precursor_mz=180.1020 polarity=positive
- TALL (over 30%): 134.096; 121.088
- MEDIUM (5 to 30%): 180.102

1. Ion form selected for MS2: [M+H]+
2. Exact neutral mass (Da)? 179.0946
3. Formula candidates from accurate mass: C10H13NO2 (+0.5 ppm)
4. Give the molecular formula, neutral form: C10H13NO2
5. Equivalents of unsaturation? 5
6. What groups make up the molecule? carboxylic acid; aniline nitrogen; benzene ring
7. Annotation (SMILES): Cc1cccc(C)c1NCC(=O)O
8. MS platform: Orbitrap ID-X
9. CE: 20% (normalized)
